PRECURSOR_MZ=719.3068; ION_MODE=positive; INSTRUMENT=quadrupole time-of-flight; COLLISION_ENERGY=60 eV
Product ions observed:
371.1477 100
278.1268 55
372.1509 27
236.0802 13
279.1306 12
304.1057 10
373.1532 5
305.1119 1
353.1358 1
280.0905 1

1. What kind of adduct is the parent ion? [2M+Na]+
2. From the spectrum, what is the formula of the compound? C20H20N4O2
3. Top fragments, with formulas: 371.1477 C20H20N4NaO2+; 278.1268 C15H17N3NaO+; 236.0802 C12H11N3NaO+
4. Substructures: amide, aniline nitrogen, benzene ring
5. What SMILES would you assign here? NC(=O)CN(Cc1ccccc1)c1cccc(NC(=O)c2ccc[nH]2)c1
